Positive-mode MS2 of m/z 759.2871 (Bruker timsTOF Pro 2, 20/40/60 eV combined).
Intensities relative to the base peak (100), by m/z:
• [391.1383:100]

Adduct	[2M+Na]+
Neutral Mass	368.1485
Formula	C19H20N4O4
Rdbe	12
